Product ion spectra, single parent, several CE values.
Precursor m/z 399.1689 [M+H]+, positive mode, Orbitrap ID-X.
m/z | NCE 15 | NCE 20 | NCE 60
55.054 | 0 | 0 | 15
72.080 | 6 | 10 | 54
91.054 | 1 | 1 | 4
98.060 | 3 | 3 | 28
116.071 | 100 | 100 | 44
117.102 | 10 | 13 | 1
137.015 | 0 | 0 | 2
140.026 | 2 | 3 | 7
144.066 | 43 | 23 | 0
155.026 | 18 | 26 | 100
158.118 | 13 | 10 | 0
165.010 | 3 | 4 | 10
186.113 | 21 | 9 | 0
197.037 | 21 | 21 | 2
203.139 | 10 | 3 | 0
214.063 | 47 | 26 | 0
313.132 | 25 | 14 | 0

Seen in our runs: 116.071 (C5H10NO2+) tops the low-energy scan, 155.026 (C8H8ClO+) tops the high-energy scan.
Molecular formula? C19H27ClN2O5
Q: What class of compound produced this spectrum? Organic acids and derivatives > Peptidomimetics > Hybrid peptides
What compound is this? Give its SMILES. c1cc(Cl)ccc1C(CC(=O)OC)NC(=O)C(NC(=O)OC(C)C)C(C)C
What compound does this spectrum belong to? (S,S)-Valifenalate
